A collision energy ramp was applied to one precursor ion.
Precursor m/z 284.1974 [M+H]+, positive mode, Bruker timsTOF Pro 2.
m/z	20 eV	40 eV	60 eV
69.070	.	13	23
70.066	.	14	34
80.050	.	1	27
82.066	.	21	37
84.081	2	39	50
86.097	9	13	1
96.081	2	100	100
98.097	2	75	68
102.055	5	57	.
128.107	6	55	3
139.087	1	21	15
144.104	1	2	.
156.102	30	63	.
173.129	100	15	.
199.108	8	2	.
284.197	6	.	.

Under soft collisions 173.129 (C8H17N2O2+) leads; under hard collisions 96.081 (C6H10N+) leads.
{"fragments": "173.129 C8H17N2O2+; 156.102 C8H14NO2+; 139.087 C7H11N2O+; 128.107 C7H14NO+; 102.055 C4H8NO2+; 98.097 C6H12N+; 96.081 C6H10N+; 86.097 C5H12N+", "formula": "C14H25N3O3", "smiles": "COCC(=O)N1CCC(NC(=O)NC2CCCC2)CC1", "name": "3-cyclopentyl-1-[1-(2-methoxyacetyl)piperidin-4-yl]urea"}
